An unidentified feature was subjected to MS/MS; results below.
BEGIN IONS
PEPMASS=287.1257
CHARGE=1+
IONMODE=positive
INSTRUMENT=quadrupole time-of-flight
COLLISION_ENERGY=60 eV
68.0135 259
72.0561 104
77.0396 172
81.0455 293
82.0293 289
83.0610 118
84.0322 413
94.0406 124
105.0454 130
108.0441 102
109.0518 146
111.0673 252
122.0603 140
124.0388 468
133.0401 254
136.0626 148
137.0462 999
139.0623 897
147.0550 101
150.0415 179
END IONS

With [M+H]+ as the ion type, we get M = 287.1257 - 1.0073 = 286.1184.
Candidate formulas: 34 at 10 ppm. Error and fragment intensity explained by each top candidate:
C10H15FN6O3 -1.9 ppm, 100%
C13H14N6O2 +2.1 ppm, 98%
C11H19N4O3P -3.7 ppm, 90%
C10H18N6O2S -9.7 ppm, 98%
Fragment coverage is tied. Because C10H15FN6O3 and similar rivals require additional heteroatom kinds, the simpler C13H14N6O2 is chosen (+2.1 ppm; RDBE 10).
Key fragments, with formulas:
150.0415 C5H4N5O+, loss of C8H11NO
147.0550 C8H7N2O+, loss of C5H8N4O
136.0626 C5H6N5+, loss of C8H9NO2
133.0401 C7H5N2O+, loss of C6H10N4O
111.0673 C4H7N4+, loss of C9H8N2O2
109.0518 C4H5N4+, loss of C9H10N2O2
94.0406 C4H4N3+, loss of C9H11N3O2
81.0455 C4H5N2+, loss of C9H10N4O2
77.0396 C6H5+, loss of C7H10N6O2; phenyl
Fragment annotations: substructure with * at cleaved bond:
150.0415 *c1noc(-c2c(*)n[nH]c2N)n1
147.0550 *c1ccc(-c2noc(*)n2)cc1
111.0673 *c1c(NC)n[nH]c1N
109.0518 *c1c(NC)n[nH]c1N
Formula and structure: C13H14N6O2; CNc1n[nH]c(N)c1-c1nc(-c2ccc(OC)cc2)no1
